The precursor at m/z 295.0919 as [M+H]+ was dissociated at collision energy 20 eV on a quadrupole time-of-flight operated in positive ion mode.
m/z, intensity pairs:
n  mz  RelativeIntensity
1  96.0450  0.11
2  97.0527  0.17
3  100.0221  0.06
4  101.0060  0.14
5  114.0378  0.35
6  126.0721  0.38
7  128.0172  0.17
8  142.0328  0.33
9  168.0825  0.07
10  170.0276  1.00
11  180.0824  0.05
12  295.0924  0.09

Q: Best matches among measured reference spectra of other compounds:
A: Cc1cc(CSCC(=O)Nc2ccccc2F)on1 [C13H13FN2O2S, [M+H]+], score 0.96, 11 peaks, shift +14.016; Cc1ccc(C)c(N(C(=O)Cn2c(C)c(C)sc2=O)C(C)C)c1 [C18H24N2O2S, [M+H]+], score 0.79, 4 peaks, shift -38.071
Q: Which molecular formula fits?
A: C14H15FN2O2S
Q: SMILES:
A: Cc1cc(CSCC(=O)Nc2ccc(C)c(F)c2)on1
